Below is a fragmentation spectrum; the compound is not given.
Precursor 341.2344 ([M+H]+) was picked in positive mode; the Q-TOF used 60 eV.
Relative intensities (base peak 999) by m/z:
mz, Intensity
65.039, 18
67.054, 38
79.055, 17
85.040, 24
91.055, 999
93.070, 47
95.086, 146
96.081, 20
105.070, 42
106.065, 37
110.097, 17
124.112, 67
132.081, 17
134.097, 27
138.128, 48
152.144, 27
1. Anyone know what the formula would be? C20H28N4O
2. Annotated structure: Cc1nnc(CN2CCN(Cc3ccccc3)C3(CCCCC3)C2)o1
